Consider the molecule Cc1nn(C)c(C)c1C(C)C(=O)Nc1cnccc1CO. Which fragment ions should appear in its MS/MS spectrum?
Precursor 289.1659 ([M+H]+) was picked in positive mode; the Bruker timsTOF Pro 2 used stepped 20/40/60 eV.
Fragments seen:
80.050/3 [C5H6N+]
81.058/2 [C5H7N+]
82.066/2 [C5H8N+]
107.061/5 [C6H7N2+]
108.068/3 [C6H8N2+]
122.084/2 [C7H10N2+]
137.108/60 [C8H13N2+]
183.113/100
